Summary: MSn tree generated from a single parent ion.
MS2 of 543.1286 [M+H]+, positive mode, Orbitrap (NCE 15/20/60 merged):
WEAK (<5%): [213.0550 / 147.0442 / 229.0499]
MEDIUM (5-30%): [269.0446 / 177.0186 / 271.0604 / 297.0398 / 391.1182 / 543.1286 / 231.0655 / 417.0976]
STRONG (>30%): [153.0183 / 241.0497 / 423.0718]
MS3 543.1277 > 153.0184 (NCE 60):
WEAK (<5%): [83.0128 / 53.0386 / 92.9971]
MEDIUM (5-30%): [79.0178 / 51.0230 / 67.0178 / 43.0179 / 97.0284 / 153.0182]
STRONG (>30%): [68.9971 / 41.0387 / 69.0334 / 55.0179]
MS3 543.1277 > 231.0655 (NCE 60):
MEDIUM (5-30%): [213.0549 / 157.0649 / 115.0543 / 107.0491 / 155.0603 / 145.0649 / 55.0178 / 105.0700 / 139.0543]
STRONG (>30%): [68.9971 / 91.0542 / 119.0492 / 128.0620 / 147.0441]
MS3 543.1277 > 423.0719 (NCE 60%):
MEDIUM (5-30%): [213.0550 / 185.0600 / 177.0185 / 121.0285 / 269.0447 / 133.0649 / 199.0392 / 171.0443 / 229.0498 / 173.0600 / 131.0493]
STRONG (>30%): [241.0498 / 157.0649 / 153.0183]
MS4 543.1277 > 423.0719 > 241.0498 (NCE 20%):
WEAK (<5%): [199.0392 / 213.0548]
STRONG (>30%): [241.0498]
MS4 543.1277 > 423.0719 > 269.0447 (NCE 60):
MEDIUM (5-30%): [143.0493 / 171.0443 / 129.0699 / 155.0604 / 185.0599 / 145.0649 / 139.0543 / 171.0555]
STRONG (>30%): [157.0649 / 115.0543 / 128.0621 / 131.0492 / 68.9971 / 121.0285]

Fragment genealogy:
C30H23O10+ -(C23H18O6)-> C7H5O4+
C30H23O10+ -(C17H12O6)-> C13H11O4+
C30H23O10+ -(C8H8O)-> C22H15O9+ -(C8H6O5)-> C14H9O4+
C30H23O10+ -(C8H8O)-> C22H15O9+ -(C7H6O4)-> C15H9O5+
Molecular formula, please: C30H22O10. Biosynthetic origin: Shikimates and Phenylpropanoids / Flavonoids / Flavanones. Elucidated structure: c1cc(O)ccc1C1CC(=O)c2c(O)cc(O)c(C3C(=O)c4c(O)cc(O)cc4OC3c3ccc(O)cc3)c2O1. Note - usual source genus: Garcinia.
